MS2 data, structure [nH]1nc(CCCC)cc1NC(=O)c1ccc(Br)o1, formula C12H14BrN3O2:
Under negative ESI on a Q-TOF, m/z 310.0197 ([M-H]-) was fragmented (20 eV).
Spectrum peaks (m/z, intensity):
tall (over 30%) at m/z 310.0196 / 164.0829.
medium (5 to 30%) at m/z 230.0939 / 78.9181.
Ion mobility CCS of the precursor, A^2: 169.1
